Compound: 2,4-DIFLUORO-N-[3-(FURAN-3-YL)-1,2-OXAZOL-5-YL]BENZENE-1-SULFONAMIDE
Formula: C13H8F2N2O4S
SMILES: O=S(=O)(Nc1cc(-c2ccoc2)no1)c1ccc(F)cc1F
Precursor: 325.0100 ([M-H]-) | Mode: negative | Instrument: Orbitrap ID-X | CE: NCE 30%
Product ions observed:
**>30%** 113.020; 126.012; 173.979; 176.982; 241.041; 305.003; 325.010
**5-30%** 120.025; 148.020; 185.051; 186.035; 213.046
